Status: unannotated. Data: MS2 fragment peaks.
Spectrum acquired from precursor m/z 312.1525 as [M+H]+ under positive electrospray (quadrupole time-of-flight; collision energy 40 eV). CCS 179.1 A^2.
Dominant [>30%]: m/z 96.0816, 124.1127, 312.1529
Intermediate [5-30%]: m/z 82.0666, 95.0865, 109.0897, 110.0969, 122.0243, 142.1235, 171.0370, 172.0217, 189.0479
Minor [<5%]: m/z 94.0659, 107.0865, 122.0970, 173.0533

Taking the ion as [M+H]+, the neutral mass is 312.1525 - 1.0073 = 311.1452 Da.
With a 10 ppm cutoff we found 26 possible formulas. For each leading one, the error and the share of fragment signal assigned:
C16H23FNO2P +0.6 ppm, 79%
C10H17N9O3 -0.7 ppm, 89%
C10H25N5O2S2 +0.8 ppm, 84%
C15H19F2N3O2 +2.2 ppm, 93%
C9H21N5O7 +3.6 ppm, 84%
Formula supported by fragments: C15H19F2N3O2, +2.2 ppm, RDBE 7.
Can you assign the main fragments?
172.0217 C7H4F2NO2+, loss of C8H16N2
124.1127 C8H14N+, loss of C7H6F2N2O2
96.0816 C6H10N+, loss of C9H10F2N2O2
95.0865 C7H11+, loss of C8H9F2N3O2
82.0666 C5H8N+, loss of C10H12F2N2O2
Parts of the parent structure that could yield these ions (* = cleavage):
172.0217 *C(=O)c1ccc(OC(F)F)nc1
124.1127 *C1(C)CN2CCC1CC2
96.0816 *CN1CCC(*)CC1
82.0666 *C1CCN(*)CC1
Thus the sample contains 6-(difluoromethoxy)-N-{3-methyl-1-azabicyclo[2.2.2]octan-3-yl}pyridine-3-carboxamide (C15H19F2N3O2), drawn as CC1(NC(=O)c2ccc(OC(F)F)nc2)CN2CCC1CC2.
